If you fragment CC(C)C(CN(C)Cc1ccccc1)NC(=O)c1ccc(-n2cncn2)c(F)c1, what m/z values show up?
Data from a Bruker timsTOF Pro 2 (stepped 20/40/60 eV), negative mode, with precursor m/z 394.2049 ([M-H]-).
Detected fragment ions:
mz <- c(115.0306, 135.0364, 142.0420, 162.0475, 232.0887, 394.2057)
intensity <- c(49, 3, 31, 86, 4, 100)
ion <- c(NA, NA, NA, "C8H5FN3-", "C12H11FN3O-", "C22H25FN5O-")
Ion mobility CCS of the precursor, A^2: 203.8
